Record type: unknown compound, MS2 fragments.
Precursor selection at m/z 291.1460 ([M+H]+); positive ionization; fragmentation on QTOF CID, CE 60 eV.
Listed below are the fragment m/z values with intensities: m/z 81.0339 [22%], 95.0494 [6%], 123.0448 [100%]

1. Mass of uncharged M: 290.1379
2. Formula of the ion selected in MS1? C14H19N4O3+
3. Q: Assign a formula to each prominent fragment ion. 123.0448 C7H7O2+; 95.0494 C6H7O+; 81.0339 C5H5O+
4. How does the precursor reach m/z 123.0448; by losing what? C7H12N4O
5. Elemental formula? C14H18N4O3
6. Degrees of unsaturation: 8
7. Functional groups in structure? amide, morpholine, furan
8. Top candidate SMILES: Cc1cc(C(=O)N2CCOC(Cn3ccnn3)C2)c(C)o1
